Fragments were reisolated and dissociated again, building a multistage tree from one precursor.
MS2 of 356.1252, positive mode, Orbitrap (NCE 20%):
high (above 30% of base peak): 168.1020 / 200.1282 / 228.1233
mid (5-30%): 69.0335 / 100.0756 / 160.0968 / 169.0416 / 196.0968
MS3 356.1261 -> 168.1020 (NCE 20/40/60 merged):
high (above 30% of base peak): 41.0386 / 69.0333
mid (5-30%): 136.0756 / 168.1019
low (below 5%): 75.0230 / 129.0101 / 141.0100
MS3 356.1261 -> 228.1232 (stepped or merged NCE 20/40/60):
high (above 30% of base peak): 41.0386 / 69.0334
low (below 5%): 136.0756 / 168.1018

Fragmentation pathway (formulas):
C17H23ClNO5+ -(C8H9ClO3)-> C9H14NO2+
C17H23ClNO5+ -(C6H5ClO)-> C11H18NO4+
What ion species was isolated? [M+H]+. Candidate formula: C17H22ClNO5. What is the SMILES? COC(=O)C1CC(OC)CN1C(=O)C(C)(C)Oc1ccc(Cl)cc1. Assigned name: methyl 1-(2-(4-chlorophenoxy)-2-methylpropanoyl)-4-methoxypyrrolidine-2-carboxylate.
